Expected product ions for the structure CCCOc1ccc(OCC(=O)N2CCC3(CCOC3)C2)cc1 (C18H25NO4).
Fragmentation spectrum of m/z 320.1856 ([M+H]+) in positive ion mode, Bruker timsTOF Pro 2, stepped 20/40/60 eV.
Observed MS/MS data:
82.065:149 95.049:97 98.060:50 109.029:74 110.037:313 123.045:154 126.092:219 128.108:394 140.108:90 141.079:128 151.040:54 152.084:66 165.092:103 169.110:69 278.139:63 320.187:999
Collision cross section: 188.3
